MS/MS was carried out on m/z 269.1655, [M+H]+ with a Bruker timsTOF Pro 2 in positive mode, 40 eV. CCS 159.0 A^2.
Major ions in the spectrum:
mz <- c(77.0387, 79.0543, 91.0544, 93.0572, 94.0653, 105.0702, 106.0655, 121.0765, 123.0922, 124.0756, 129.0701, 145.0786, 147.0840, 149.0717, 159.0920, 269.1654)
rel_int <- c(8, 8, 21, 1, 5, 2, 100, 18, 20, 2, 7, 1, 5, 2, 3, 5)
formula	C17H20N2O
smiles	Cc1ccc(CNC(=O)CCCc2ccccc2)cn1
